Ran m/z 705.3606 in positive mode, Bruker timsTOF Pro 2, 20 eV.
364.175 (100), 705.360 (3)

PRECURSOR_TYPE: [2M+Na]+. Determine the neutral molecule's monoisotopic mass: 341.1852. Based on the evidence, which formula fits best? C18H23N5O2.
